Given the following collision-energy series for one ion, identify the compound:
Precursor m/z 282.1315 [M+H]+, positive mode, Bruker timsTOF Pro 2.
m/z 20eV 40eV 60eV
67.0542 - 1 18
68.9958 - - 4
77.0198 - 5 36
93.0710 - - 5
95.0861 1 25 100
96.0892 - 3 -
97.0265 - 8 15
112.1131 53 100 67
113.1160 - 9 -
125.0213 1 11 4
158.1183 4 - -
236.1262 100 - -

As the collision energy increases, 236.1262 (C11H17F3NO+) gives way to 95.0861 (C7H11+) as the dominant ion.
FRAGMENTS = 236.1262 C11H17F3NO+; 125.0213 C4H4F3O+; 112.1131 C7H14N+; 97.0265 C3H4F3+; 95.0861 C7H11+; 77.0198 C3H3F2+; 67.0542 C5H7+
FORMULA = C12H18F3NO3
NAME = 4-methyl-1-(4,4,4-trifluorobutanamido)cyclohexane-1-carboxylic acid
SMILES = CC1CCC(NC(=O)CCC(F)(F)F)(C(=O)O)CC1
